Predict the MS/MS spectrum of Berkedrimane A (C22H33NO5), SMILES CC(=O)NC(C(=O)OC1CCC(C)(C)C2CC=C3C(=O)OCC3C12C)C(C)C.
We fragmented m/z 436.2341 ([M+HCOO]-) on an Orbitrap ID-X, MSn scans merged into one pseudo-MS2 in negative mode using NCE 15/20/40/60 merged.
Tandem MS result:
41.003 (11, C2HO-), 41.998 (4, CNO-), 44.998 (100, CHO2-), 68.050 (8, C4H6N-), 112.077 (28, C6H10NO-), 140.072 (65, C7H10NO2-), 390.226 (5, C22H32NO5-), 436.232 (10)
